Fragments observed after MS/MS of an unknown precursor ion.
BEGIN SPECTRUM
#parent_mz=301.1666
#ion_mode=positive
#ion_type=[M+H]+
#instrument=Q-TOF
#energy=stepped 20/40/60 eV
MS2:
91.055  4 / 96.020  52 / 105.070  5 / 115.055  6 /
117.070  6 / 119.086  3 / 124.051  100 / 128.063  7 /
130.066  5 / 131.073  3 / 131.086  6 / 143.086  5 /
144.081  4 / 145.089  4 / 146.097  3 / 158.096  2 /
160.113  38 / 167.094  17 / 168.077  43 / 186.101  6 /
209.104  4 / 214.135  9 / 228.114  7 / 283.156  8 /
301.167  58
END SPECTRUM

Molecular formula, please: C16H20N4O2. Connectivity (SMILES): CCn1ncc(C(=O)N2CCOC(c3ccccc3C)C2)n1.
